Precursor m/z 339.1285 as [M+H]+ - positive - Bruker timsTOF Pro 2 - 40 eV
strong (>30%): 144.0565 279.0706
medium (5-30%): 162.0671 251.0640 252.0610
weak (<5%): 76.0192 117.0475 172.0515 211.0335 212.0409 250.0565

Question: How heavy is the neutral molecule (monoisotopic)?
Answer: 338.1201
Question: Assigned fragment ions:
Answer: 279.0706 C15H11N4S+; 251.0640 C15H11N2S+; 212.0409 C12H8N2S+; 144.0565 C8H6N3+
Question: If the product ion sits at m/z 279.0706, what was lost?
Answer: C3H8O
Question: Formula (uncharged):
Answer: C18H18N4OS
Question: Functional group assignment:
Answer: amide; thioether; benzene ring; pyridine; pyrazole
Question: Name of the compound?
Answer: N-[2-(propan-2-ylsulfanyl)phenyl]-4-(1H-pyrazol-1-yl)pyridine-2-carboxamide
Question: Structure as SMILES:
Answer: CC(C)Sc1ccccc1NC(=O)c1cc(-n2cccn2)ccn1
